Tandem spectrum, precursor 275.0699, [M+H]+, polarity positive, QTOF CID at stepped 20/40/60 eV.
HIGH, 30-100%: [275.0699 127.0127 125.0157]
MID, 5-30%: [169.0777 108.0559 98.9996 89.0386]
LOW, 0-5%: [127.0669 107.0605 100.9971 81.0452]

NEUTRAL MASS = 274.0621
DIAGNOSTIC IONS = 125.0157 = chlorobenzyl
FORMULA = C13H11ClN4O
NAME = 5-[(3-chlorophenyl)methyl]-1-methyl-1H,4H,5H-pyrazolo[3,4-d]pyrimidin-4-one
SMILES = Cn1ncc2c(=O)n(Cc3cccc(Cl)c3)cnc21
